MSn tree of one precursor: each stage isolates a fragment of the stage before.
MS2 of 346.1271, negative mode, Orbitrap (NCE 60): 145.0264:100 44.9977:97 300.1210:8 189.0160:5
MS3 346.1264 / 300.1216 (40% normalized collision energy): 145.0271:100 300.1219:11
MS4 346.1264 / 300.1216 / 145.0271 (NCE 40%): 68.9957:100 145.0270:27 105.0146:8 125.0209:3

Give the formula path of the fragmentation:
C16H19F3NO4-, minus CH2O2 gives C15H17F3NO2-, minus C8H13NO2 gives C7H4F3-
- Precursor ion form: [M+HCOO]-
- Proposed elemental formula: C15H18F3NO2
- Suggested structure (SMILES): CC1(CNC(=O)c2cccc(C(F)(F)F)c2)CCOCC1
